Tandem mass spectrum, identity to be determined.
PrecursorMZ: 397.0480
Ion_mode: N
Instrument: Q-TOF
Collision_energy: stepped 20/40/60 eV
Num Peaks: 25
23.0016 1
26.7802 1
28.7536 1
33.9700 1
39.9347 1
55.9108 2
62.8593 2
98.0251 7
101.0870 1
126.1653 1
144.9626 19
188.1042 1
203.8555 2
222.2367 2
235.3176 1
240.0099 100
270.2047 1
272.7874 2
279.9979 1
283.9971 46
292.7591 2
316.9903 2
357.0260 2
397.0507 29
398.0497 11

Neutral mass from [M-H]-: 397.0480 + 1.0073 = 398.0553 Da.
Neutral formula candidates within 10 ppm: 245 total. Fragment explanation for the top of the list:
C12H19N2O9PS +1.0 ppm, 84%
C16H16Cl2N4O4 +1.0 ppm, 84%
C12H11FN8O5S -1.1 ppm, 84%
Tie-break: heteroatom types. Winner C16H16Cl2N4O4 (+1.0 ppm, RDBE 10); runner-up C12H19N2O9PS needs more element kinds.
Interpreting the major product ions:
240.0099 C10H8Cl2N3-, loss of C6H7NO4
144.9626 C6H3Cl2-, loss of C10H12N4O4
98.0251 C4H4NO2-, loss of C12H11Cl2N3O2
Bond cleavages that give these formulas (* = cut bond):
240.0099 *c1nc(CC)n(-c2c(Cl)cccc2Cl)n1
144.9626 *c1c(Cl)cccc1Cl
The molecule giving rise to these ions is CCc1nc(C(=O)N2CCOCC2C(=O)O)nn1-c1c(Cl)cccc1Cl (C16H16Cl2N4O4).
